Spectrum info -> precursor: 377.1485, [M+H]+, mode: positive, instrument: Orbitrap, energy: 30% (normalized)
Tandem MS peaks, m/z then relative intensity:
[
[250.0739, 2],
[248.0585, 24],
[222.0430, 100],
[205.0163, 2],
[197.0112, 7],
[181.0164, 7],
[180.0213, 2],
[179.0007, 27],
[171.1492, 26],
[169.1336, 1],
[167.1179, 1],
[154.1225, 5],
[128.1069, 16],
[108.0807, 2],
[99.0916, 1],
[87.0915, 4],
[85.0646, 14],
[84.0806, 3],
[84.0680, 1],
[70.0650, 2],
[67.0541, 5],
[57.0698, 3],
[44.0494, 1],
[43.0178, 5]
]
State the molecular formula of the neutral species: C17H21ClN6O2. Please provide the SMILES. O=C(c1cc(Cl)ccc1-n1cnnn1)N1CCN(CC2CCCO2)CC1.
